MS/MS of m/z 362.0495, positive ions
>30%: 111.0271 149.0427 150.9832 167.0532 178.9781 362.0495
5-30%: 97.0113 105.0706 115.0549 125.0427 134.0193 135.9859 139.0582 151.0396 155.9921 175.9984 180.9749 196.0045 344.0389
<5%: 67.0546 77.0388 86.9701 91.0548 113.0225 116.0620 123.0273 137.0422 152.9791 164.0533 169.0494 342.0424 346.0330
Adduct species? [M+H]+. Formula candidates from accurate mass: C15H14F3NO2S2 (+1.2 ppm), C12H10ClF6N3O (+1.6 ppm), C12H15N3O6S2 (+5.5 ppm), C10H17FNO8PS (+7.1 ppm), C11H10F2N5O5P (+9.6 ppm); 136 CHNOPSFCl formulas within 10 ppm. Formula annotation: C15H14F3NO2S2. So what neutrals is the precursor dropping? H2O (water) to 344.0389. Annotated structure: s1ccc(C(=O)NCC2(C)OCCc3sccc32)c1C(F)(F)F. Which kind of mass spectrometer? Bruker timsTOF Pro 2. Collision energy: 20/40/60 eV combined. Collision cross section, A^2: 168.7.
